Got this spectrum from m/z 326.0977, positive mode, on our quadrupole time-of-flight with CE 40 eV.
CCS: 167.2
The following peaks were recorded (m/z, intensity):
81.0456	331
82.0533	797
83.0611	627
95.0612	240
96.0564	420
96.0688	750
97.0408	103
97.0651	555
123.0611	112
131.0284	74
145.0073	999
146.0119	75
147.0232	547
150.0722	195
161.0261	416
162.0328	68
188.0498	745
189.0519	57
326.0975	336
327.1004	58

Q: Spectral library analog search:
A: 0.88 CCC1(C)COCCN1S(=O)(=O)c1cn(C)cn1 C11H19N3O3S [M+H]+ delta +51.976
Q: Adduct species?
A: [M+H]+
Q: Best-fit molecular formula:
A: C14H16FN3O3S
Q: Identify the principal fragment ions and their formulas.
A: 150.0722 C9H9FN+; 83.0611 C4H7N2+; 82.0533 C4H6N2+
Q: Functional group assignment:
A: sulfonamide; benzene ring; morpholine; imidazole; aryl fluoride
Q: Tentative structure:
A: Cn1cnc(S(=O)(=O)N2CCOCC2c2cccc(F)c2)c1
Q: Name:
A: 3-(3-fluorophenyl)-4-[(1-methyl-1H-imidazol-4-yl)sulfonyl]morpholine
